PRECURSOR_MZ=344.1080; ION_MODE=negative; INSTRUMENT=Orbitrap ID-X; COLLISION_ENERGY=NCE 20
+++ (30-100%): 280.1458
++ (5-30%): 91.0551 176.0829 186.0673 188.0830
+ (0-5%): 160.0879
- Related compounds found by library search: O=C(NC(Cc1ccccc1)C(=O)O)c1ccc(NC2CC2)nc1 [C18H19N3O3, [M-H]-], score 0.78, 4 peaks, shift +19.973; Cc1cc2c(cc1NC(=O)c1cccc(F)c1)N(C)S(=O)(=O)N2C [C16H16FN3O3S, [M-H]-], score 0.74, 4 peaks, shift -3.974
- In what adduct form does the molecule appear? [M-H]-
- What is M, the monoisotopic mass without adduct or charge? 345.1147
- Candidate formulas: C17H19N3O3S (+1.6 ppm), C9H23N5O5S2 (+3.5 ppm), C22H16FNO2 (-3.6 ppm), C11H20N7O2PS (+4.6 ppm); 36 CHNOPSFCl formulas within 5 ppm
- MolecularFormula: C17H19N3O3S
- Fragment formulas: 280.1458 C17H18N3O-, 188.0830 C10H10N3O-, 91.0551 C7H7-
- Which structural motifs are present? amide, aniline nitrogen, sulfonamide, benzene ring
- Propose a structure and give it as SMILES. Cc1cc2c(cc1NC(=O)Cc1ccccc1)N(C)S(=O)(=O)N2C
